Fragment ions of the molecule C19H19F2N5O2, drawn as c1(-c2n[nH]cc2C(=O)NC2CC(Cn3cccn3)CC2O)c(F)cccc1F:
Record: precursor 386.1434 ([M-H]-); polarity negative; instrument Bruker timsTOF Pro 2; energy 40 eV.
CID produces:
m/z (Th): 386.145 366.138 348.128 346.131 204.039 202.043 201.034 199.039 184.052 179.043 177.046
I: 26 10 9 3 20 52 8 5 3 100 2
label: [C19H18F2N5O2-] [C19H17FN5O2-] - [C19H16N5O2-] [C10H4F2N3-] [C10H5FN3O-] - - [C10H6N3O-] [C9H5F2N2-] -
Ion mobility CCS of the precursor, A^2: 192.2
